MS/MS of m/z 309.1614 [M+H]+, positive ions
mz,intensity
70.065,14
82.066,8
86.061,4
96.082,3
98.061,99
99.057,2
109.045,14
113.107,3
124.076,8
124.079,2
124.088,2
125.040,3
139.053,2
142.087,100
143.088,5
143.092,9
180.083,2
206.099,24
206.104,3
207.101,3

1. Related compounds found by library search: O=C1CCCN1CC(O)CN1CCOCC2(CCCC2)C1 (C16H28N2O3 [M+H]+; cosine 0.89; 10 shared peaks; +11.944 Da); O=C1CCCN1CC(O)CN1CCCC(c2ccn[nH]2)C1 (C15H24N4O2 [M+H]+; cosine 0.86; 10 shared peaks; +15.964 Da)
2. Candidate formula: C16H21FN2O3
3. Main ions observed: 206.099 C12H13FNO+; 142.087 C7H12NO2+; 109.045 C7H6F+; 98.061 C5H8NO+; 70.065 C4H8N+
4. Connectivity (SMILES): O=C1CCCN1CC(O)CN1CCOc2c(F)cccc2C1
5. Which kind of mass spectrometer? Bruker timsTOF Pro 2
6. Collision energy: 40 eV
7. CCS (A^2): 167.5
